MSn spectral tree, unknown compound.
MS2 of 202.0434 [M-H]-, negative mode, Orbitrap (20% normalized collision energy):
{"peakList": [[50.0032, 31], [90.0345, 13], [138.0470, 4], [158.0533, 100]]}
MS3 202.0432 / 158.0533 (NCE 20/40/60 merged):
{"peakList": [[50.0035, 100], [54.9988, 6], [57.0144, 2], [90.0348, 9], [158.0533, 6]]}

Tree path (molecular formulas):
C7H6F2N3O2-, minus CO2 gives C6H6F2N3-
- Proposed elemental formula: C7H7F2N3O2
- Structure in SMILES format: O=C(O)c1nnn(C2CC2)c1C(F)F
